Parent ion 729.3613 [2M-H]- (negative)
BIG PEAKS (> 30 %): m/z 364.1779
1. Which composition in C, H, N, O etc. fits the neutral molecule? C20H23N5O2
2. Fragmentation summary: 364.1779 C20H22N5O2-
3. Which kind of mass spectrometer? Bruker timsTOF Pro 2
4. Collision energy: 20 eV
5. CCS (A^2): 277.4
